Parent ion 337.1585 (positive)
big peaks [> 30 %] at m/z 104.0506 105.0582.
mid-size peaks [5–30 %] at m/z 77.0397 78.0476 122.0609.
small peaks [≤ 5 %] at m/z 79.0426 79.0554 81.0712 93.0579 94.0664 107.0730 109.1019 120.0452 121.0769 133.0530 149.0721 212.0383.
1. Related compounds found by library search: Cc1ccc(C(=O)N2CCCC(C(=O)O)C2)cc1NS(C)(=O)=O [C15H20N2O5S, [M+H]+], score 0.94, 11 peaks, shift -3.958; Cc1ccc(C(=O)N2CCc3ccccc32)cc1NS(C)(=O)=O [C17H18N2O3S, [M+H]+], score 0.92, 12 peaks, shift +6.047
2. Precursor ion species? [M+H]+
3. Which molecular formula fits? C17H24N2O3S
4. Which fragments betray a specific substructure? 77.0397 = phenyl
5. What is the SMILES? Cc1ccc(C(=O)NC2CC23CCCCC3)cc1NS(C)(=O)=O
6. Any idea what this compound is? 3-methanesulfonamido-4-methyl-N-{spiro[2.5]octan-1-yl}benzamide
7. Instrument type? Bruker timsTOF Pro 2
8. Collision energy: 60 eV
9. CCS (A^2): 184.0
